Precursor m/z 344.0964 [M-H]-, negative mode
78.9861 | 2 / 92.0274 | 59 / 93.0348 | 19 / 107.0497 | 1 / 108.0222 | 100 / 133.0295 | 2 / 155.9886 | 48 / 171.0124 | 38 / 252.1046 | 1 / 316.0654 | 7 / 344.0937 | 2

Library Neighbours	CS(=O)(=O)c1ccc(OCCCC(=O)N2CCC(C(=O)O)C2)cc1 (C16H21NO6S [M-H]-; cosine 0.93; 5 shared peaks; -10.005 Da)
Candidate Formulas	C18H19NO4S (+0.6 ppm), C21H16ClN3 (+1.2 ppm), C15H20FNO5S (-2.7 ppm), C11H16FN7O3S (+5.0 ppm); 72 CHNOPSFCl formulas within 10 ppm
Formula	C18H19NO4S
Groups	amide, sulfone, phenol, benzene ring
Smiles	O=C(CS(=O)(=O)c1ccc(O)cc1)NC1(c2ccccc2)CCC1
Instrument	Bruker timsTOF Pro 2
Collision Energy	40 eV
Ccs	179.5
